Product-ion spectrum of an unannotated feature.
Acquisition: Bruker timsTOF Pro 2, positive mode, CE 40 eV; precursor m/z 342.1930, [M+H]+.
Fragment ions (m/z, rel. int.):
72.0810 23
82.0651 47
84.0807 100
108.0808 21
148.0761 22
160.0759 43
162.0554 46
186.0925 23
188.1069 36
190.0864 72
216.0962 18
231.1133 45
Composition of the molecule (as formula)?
C18H23N5O2
Structural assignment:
Cc1c(C(=O)Nc2ccc3c(c2)CCCO3)nnn1C1CCNCC1
